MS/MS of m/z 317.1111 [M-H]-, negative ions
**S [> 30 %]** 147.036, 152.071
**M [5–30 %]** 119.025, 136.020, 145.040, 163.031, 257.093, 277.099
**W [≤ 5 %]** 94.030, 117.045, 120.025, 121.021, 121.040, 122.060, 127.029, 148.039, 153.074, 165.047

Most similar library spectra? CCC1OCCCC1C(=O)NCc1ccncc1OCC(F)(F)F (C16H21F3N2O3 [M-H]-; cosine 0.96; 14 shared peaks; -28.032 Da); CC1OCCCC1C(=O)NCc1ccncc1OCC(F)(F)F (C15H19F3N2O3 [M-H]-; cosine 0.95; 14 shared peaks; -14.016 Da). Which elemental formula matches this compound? C14H17F3N2O3. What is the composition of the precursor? C14H16F3N2O3-. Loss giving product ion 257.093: F3H3. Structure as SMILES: FC(F)(F)COc1cnccc1CNC(=O)C1CCCOC1. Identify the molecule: N-{[3-(2,2,2-trifluoroethoxy)pyridin-4-yl]methyl}oxane-3-carboxamide. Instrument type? Bruker timsTOF Pro 2. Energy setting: stepped 20/40/60 eV. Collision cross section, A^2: 179.8.
